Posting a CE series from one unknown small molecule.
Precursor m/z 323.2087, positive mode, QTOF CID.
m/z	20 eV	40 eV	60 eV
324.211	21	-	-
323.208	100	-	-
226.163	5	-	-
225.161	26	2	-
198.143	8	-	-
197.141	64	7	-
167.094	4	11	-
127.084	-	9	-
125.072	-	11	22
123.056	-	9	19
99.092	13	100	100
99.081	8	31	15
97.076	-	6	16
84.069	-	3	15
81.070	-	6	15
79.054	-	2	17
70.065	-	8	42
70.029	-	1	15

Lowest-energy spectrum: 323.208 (C16H27N4O3+) on top. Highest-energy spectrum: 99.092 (C5H11N2+) on top.
Selected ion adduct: [M+H]+. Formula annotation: C16H26N4O3. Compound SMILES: CCc1nc(CN2CCN(C(=O)C3CCCOC3C)CC2)no1.
